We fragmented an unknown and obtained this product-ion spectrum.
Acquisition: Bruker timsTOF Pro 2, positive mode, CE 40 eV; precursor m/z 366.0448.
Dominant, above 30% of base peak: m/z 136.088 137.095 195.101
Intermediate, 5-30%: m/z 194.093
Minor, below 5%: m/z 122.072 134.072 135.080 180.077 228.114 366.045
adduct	[M+H]+
formula	C15H16BrN3O3
groups	ester, methoxy, benzene ring, aryl bromide
smiles	COC(=O)C1CCc2nnc(COc3ccc(Br)cc3)n2C1
